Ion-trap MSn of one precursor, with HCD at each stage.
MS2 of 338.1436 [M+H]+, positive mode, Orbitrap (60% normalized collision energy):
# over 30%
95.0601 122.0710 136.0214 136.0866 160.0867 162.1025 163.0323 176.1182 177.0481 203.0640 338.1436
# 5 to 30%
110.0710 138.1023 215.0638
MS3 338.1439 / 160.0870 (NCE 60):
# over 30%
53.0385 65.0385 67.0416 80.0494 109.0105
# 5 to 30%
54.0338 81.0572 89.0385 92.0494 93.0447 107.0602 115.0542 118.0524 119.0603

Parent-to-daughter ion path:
C18H20N5S+, minus C9H10N2S gives C9H10N3+
Formula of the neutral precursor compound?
C18H19N5S
Proposed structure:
Cc1ccc(N2CC3CN(c4nc5ccccc5s4)CC3C2)nn1
